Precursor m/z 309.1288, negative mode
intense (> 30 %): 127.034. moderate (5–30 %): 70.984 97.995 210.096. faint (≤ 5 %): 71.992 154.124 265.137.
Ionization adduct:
[M-H]-
How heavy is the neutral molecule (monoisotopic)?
310.1351
Suggest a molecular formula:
C15H22N2O3S
Q: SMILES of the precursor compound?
Cc1sc(CNC(=O)CC2CCCC(C)C2)nc1C(=O)O
Which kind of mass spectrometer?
Bruker timsTOF Pro 2
CE:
40 eV
Collision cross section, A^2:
177.4
